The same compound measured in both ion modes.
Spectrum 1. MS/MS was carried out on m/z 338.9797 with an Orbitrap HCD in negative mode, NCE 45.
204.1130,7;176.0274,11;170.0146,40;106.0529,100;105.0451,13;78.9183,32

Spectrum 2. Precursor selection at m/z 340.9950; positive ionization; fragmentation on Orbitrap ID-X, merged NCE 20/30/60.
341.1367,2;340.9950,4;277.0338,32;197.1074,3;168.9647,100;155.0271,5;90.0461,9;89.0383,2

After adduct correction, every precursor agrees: 339.9870 from 338.9797 as [M-H]-, 339.9877 from 340.9950 as [M+H]+.
Formula	C13H13BrN2O2S
Fragments	from the [M+H]+ precursor, 168.9647 C7H6Br+; 155.0271 C6H7N2OS+; 90.0461 C7H6+
Smiles	Cc1ccc(NS(=O)(=O)Cc2ccc(Br)cc2)nc1
